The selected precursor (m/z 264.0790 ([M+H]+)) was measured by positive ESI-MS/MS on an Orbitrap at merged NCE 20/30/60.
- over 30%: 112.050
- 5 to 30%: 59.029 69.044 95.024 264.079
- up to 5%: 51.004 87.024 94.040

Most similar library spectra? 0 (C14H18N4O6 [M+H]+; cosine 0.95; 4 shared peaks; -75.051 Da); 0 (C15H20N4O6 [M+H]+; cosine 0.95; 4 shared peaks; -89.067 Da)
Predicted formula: C9H11F2N3O4
What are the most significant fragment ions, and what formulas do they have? 112.050 C4H6N3O+, 95.024 C4H3N2O+, 59.029 C3H4F+
IHD? 5
Compound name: gemcitabine
Structure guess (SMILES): Nc1ccn(C2OC(CO)C(O)C2(F)F)c(=O)n1
Source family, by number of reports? Trichocomaceae
